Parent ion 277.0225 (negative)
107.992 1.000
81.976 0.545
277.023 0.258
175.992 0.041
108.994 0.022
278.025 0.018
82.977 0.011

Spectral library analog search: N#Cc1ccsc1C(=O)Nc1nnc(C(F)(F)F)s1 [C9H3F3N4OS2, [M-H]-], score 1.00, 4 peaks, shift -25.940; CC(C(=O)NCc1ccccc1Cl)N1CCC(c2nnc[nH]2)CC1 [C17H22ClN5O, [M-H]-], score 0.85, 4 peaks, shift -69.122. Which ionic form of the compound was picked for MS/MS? [M-H]-. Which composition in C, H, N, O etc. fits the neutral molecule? C11H10N4OS2. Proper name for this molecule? 3-cyano-N-(5-propyl-1,3,4-thiadiazol-2-yl)thiophene-2-carboxamide. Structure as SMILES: CCCc1nnc(NC(=O)c2sccc2C#N)s1. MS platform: Bruker timsTOF Pro 2. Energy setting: 20/40/60 eV combined. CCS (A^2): 164.5.
